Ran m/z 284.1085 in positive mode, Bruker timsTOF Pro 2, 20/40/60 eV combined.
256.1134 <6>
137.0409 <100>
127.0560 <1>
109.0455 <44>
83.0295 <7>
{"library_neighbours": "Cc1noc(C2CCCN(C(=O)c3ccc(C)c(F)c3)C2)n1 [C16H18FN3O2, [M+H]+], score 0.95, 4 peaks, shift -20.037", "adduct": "[M+H-NH3]+", "candidate_formulas": "C18H21O2P (-0.5 ppm), C17H17FN2O2 (+1.2 ppm), C11H22ClFN2O4 (+8.5 ppm), C13H23ClF2O3 (-8.7 ppm); 35 CHNOPSFCl formulas within 10 ppm", "formula": "C17H17FN2O2", "precursor_ion": "C17H15FNO2+", "fragments": "256.1134 C16H15FNO+, 137.0409 C8H6FO+, 109.0455 C7H6F+", "smiles": "Cc1cc(C(=O)NC(C)(C(N)=O)c2ccccc2)ccc1F", "name": "2-[(4-fluoro-3-methylphenyl)formamido]-2-phenylpropanamide"}
